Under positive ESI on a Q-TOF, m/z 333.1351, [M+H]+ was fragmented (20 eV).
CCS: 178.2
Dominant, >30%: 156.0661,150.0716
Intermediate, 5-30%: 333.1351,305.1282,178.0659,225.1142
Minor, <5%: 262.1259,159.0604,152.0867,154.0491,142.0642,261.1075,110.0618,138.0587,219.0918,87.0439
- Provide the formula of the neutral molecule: C16H17FN4O3
- What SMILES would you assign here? O=C(c1cn(C2COCC2O)nn1)N1CCc2cc(F)ccc2C1
- Name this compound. (3S,4R)-4-[4-(6-fluoro-1,2,3,4-tetrahydroisoquinoline-2-carbonyl)-1H-1,2,3-triazol-1-yl]oxolan-3-ol
